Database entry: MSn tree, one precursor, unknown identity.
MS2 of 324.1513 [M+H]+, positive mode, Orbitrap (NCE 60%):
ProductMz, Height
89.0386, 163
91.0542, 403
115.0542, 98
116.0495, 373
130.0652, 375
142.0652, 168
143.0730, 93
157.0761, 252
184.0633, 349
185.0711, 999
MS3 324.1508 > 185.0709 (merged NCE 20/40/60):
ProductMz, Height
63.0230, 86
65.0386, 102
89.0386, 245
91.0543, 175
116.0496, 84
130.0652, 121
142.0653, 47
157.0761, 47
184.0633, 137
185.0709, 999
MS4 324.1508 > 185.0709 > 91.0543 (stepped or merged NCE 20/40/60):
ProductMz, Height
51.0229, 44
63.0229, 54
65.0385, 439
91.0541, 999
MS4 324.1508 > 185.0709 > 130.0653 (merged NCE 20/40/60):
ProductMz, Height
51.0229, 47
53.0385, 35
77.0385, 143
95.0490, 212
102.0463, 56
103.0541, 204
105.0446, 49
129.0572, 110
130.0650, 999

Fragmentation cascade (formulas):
C19H19FN3O+ -(C8H10FN)-> C11H9N2O+ -(C4H2N2O)-> C7H7+
C19H19FN3O+ -(C8H10FN)-> C11H9N2O+ -(C2HNO)-> C9H8N+
{"formula": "C19H18FN3O", "smiles": "Fc1ccccc1CCNCc1cccc(Oc2ncccn2)c1"}
